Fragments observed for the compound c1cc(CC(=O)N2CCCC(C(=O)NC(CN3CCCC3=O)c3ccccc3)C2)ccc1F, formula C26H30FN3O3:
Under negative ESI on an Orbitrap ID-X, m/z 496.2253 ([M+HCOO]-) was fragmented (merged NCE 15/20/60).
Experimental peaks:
44.9977  0.366
57.0343  0.065
83.0499  0.058
84.0451  0.897
118.0663  0.061
126.0921  0.141
229.1346  0.775
314.1872  0.706
450.2202  1.000
